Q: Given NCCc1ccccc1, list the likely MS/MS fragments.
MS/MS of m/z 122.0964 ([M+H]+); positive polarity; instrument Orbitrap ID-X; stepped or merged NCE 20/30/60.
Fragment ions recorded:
HIGH (30-100%): m/z 105.070 [C8H9+]
MID (5-30%): m/z 77.038 [C6H5+]; 79.054 [C6H7+]; 103.054
LOW (0-5%): m/z 51.023; 53.039
